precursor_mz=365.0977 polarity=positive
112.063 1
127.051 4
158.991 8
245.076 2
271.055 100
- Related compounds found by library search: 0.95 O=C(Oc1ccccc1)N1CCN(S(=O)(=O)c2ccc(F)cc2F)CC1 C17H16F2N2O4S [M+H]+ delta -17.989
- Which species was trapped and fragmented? [M+H]+
- Formula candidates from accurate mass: C17H17FN2O4S (+3.1 ppm), C11H20Cl2F2N4O3 (+6.5 ppm), C18H18FO5P (+7.8 ppm); 137 CHNOPSFCl formulas within 10 ppm
- Suggest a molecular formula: C17H17FN2O4S
- Which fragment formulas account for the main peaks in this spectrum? 271.055 C11H12FN2O3S+; 158.991 C6H4FO2S+; 127.051 C5H7N2O2+
- Structure, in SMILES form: O=C(Oc1ccccc1)N1CCN(S(=O)(=O)c2ccccc2F)CC1
- What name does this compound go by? phenyl 4-(2-fluorobenzenesulfonyl)piperazine-1-carboxylate
- Instrument: Bruker timsTOF Pro 2
- CE: 20 eV
- Collision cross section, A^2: 178.7
